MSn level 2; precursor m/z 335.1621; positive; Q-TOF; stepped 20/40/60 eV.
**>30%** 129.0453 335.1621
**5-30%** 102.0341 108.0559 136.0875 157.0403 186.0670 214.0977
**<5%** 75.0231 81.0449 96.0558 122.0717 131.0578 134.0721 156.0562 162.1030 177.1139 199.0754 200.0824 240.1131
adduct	[M+H]+
formula	C18H18N6O
smiles	O=C(c1cnc2ccccc2n1)N1CCCN(c2cccnn2)CC1
